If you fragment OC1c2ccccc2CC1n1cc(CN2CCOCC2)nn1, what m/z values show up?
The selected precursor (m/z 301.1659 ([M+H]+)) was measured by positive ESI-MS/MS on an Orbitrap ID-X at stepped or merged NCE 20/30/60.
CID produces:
Peak m/z  Abund     Annotation
=============================
169.108   100       C7H13N4O+
133.065   82        C9H9O+
105.070   58        C8H9+
100.076   31        C5H10NO+
115.054   21        C9H7+
301.166   18        C16H21N4O2+
91.054    16        C7H7+
79.054    14        C6H7+
